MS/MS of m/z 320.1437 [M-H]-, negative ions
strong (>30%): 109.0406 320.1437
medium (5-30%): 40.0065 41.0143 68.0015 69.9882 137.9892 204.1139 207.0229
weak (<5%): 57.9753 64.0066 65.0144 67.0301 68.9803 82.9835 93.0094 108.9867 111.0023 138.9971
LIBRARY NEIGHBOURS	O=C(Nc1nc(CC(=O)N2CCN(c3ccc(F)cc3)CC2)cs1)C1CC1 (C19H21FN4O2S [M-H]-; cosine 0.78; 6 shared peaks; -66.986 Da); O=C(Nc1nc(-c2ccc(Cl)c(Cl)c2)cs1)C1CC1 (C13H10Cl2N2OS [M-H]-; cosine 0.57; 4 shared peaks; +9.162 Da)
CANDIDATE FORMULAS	C16H23N3O2S (-0.4 ppm), C14H17F2N7 (-1.2 ppm), C11H24ClN7S (+2.3 ppm), C13H21F2N3O4 (+3.0 ppm); 16 CHNOPSFCl formulas within 5 ppm
FORMULA	C16H23N3O2S
PRECURSOR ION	C16H22N3O2S-
SMILES	CCC1CCCCN1C(=O)Cc1csc(NC(=O)C2CC2)n1
INSTRUMENT	Orbitrap ID-X, MSn scans merged into one pseudo-MS2
COLLISION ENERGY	stepped or merged NCE 20/40/60
